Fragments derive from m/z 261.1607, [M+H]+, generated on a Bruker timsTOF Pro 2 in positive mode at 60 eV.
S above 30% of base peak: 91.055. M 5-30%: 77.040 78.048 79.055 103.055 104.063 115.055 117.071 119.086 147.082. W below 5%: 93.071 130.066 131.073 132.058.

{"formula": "C15H20N2O2", "groups": "amide; lactam; benzene ring", "smiles": "C(=O)(NC1CCCNC1=O)c1ccc(C(C)C)cc1"}
